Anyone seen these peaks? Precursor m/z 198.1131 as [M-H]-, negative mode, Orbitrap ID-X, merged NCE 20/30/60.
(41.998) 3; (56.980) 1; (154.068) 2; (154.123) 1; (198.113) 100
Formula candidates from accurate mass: C10H17NO3 (-2.3 ppm). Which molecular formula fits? C10H17NO3. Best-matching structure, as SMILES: C(C(C)C)C1CC(C(=O)O)CC(=O)N1.
